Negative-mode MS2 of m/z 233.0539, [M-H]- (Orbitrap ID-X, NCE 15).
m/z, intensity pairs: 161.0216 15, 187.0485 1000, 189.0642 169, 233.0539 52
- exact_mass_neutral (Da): 234.0616
- The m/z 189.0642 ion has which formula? C8H8F3N2-
- Which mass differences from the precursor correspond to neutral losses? CO2 (carbon dioxide) to 189.0642; CH2O2 (formic acid (or H2O + CO)) to 187.0485
- Give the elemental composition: C9H9F3N2O2
- Unsaturation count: 5
- Identify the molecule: 2-(trifluoromethyl)-5H,6H,7H,8H-imidazo[1,2-a]pyridine-3-carboxylic acid
- Deduced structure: O=C(O)c1c(C(F)(F)F)nc2n1CCCC2
